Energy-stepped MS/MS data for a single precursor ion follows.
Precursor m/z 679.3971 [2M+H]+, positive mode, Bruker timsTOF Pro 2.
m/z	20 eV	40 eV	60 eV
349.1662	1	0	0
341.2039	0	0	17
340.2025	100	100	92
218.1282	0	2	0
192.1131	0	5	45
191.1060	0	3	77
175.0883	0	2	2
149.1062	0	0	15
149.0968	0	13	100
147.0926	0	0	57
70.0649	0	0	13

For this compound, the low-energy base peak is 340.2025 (C20H26N3O2+) and the high-energy base peak is 149.0968 (C10H13O+).
{"fragments": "340.2025 C20H26N3O2+, 192.1131 C10H14N3O+, 149.1062 C9H13N2+, 149.0968 C10H13O+, 147.0926 C9H11N2+, 70.0649 C4H8N+", "formula": "C20H25N3O2", "smiles": "c1cnccc1C1CCCN1C(=O)NC(C)c1cc(C)ccc1OC"}
